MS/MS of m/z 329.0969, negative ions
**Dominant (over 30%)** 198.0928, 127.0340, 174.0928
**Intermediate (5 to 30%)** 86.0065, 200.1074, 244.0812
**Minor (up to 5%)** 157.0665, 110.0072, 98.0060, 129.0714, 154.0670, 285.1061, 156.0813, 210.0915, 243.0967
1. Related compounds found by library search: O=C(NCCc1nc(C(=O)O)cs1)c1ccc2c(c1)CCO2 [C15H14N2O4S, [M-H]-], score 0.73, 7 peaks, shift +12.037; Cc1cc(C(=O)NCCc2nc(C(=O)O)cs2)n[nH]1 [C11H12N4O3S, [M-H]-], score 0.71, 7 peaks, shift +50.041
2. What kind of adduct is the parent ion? [M-H]-
3. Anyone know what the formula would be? C17H18N2O3S
4. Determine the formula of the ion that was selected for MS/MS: C17H17N2O3S-
5. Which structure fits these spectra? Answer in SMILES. O=C(O)c1csc(CCNC(=O)C2CCc3ccccc3C2)n1
6. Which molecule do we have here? 2-{2-[(1,2,3,4-tetrahydronaphthalen-2-yl)formamido]ethyl}-1,3-thiazole-4-carboxylic acid
7. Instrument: Bruker timsTOF Pro 2
8. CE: 40 eV
9. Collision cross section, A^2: 180.7
